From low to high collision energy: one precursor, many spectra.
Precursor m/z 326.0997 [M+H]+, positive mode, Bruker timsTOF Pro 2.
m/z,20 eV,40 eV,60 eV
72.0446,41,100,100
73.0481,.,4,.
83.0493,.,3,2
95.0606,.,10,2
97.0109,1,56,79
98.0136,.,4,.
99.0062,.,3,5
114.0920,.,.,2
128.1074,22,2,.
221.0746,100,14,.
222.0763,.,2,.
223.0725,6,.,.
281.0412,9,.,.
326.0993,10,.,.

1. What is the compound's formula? C14H19N3O2S2
2. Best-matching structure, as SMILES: CC(C)C(Sc1nnc(Cc2cccs2)o1)C(=O)N(C)C
